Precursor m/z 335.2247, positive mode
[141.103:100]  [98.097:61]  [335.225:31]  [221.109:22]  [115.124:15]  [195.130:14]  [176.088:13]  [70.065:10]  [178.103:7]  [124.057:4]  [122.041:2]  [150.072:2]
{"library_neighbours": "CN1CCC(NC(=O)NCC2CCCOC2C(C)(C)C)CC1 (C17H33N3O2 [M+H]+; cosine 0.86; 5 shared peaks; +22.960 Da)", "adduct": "[M+H]+", "formula": "C18H27FN4O", "diagnostic_ions": "70.065 = pyrrolinium (proline/pyrrolidine immonium)", "groups": "tertiary amine, aniline nitrogen, urea, benzene ring, piperidine, pyrrolidine, aryl fluoride", "smiles": "CN1CCCC(NC(=O)NCC2CCN(c3ccc(F)cc3)C2)C1", "instrument": "Bruker timsTOF Pro 2", "collision_energy": "20/40/60 eV combined", "ccs": "176.5"}
